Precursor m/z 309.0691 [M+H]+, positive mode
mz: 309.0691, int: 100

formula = C17H12N2O2S
rdbe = 13
smiles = COc1cccc(-c2cc(-c3cccs3)c(C#N)c(=O)[nH]2)c1
instrument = Orbitrap ID-X
collision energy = NCE 20%
